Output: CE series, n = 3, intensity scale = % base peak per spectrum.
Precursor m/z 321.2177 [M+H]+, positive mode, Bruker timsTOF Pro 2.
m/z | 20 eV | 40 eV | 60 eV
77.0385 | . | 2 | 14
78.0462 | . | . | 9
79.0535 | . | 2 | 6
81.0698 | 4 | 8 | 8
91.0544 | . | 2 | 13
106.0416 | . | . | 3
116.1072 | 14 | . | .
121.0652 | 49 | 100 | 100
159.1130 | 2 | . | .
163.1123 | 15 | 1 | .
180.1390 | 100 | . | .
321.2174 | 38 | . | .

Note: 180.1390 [C11H18NO+] is the top peak at low CE, replaced by 121.0652 [C8H9O+] once the energy is high.
Give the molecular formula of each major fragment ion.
180.1390 C11H18NO+; 163.1123 C11H15O+; 121.0652 C8H9O+; 116.1072 C6H14NO+; 91.0544 C7H7+; 77.0385 C6H5+
Which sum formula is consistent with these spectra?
C18H28N2O3
Structure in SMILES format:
COc1ccc(CCC(C)NC(=O)NC2CCC(O)CC2)cc1
